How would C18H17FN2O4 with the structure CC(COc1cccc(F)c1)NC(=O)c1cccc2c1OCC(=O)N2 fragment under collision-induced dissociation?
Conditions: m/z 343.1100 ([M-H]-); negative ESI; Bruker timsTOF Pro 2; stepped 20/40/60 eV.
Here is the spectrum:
91.019|4 <C6H3O->
111.026|46 <C6H4FO->
131.038|2 <C8H5NO->
143.025|4 <C8H3N2O->
144.046|3 <C9H6NO->
145.042|13
146.061|2 <C9H8NO->
171.057|3 <C10H7N2O->
173.036|6 <C9H5N2O2->
173.072|10 <C10H9N2O->
201.068|7
203.083|19
231.078|100 <C12H11N2O3->
343.111|40 <C18H16FN2O4->
